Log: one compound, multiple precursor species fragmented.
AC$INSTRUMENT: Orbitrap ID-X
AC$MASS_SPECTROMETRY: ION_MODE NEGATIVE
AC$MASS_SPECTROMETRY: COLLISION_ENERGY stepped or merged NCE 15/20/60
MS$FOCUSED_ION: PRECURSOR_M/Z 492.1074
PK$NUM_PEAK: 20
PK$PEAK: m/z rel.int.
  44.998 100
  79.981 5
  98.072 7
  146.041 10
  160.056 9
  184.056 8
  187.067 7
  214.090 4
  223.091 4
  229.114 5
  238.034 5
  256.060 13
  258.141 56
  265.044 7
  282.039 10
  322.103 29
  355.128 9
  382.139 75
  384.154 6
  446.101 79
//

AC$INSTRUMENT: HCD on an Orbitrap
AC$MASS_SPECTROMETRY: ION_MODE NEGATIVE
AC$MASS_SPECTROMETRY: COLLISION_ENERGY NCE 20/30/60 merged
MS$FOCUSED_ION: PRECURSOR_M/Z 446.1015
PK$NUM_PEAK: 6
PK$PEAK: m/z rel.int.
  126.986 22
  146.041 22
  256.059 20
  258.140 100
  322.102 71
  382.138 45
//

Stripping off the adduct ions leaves 447.1092 from 492.1074 as [M+HCOO]-; 447.1088 from 446.1015 as [M-H]-.
{"formula": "C21H22FN3O3S2", "fragments": "from the [M-H]- precursor, 382.138 C21H21FN3OS-, 322.102 C18H16N3OS-, 258.140 C15H17FN3-, 256.059 C10H14N3OS2-", "smiles": "CC1=C(c2ccc(F)cc2)S(=O)(=O)N=C1N1CCCN(C(=O)Cc2ccsc2)CC1", "name": "1-{4-[5-(4-FLUOROPHENYL)-4-METHYL-1,1-DIOXIDO-3-ISOTHIAZOLYL]-1,4-DIAZEPAN-1-YL}-2-(3-THIENYL)ETHANONE"}
